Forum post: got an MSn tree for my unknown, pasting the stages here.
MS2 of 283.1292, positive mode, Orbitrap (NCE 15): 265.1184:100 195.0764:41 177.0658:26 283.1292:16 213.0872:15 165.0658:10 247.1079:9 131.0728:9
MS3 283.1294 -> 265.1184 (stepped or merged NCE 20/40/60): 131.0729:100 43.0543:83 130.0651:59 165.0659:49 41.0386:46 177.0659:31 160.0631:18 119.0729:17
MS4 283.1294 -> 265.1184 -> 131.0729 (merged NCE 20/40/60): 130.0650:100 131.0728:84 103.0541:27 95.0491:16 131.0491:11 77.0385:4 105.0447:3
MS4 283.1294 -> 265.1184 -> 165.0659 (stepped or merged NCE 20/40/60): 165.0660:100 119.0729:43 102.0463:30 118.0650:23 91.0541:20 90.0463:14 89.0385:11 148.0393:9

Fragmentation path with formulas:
C13H19N2O5+ -(H2O)-> C13H17N2O4+ -(C4H8NO4)-> C9H9N+
C13H19N2O5+ -(H2O)-> C13H17N2O4+ -(C5H8O2)-> C8H9N2O2+
{"adduct": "[M+H]+", "formula": "C13H18N2O5", "class": "Benzenoids / Benzene and substituted derivatives", "smiles": "[O-][N+](=O)c1ccc(C(O)C(CO)NC(=O)C(C)C)cc1", "name": "Corynecin III"}
